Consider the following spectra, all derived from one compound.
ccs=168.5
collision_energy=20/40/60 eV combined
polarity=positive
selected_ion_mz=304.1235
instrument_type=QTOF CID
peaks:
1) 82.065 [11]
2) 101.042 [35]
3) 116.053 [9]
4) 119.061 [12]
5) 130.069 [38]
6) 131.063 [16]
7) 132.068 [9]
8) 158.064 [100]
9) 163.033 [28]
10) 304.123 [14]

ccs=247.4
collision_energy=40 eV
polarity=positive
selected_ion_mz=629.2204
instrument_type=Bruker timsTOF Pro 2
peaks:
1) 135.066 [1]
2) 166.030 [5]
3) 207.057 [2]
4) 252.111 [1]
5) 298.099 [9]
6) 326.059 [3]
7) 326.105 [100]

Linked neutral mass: 303.1162 from 304.1235 as [M+H]+; 303.1156 from 629.2204 as [2M+Na]+
1. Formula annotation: C14H17N5OS
2. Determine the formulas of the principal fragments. from the [M+H]+ precursor, 158.064 C7H12NOS+, 130.069 C6H12NS+, 116.053 C5H10NS+, 101.042 C5H9S+, 82.065 C5H8N+
3. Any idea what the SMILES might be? O=C1NCCCCC1SCc1nnnn1-c1ccccc1
